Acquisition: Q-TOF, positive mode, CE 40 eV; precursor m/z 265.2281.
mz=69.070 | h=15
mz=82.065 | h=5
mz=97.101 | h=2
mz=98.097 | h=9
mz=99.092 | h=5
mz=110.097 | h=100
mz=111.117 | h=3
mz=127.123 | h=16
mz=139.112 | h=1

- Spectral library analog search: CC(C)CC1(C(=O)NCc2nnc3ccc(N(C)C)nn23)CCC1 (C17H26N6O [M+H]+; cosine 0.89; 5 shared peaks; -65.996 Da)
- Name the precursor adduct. [M+H]+
- Formulas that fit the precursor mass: C13H29FN2O2 (-1.8 ppm), C16H28N2O (+2.5 ppm), C9H25FN8 (+8.3 ppm)
- Formula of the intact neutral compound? C16H28N2O
- Substructures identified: amide; secondary amine; pyrrolidine
- Annotation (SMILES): O=C(CC1CCCCCC1)N1CCC2(CCCN2)C1
- Which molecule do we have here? 2-cycloheptyl-1-{1,7-diazaspiro[4.4]nonan-7-yl}ethan-1-one
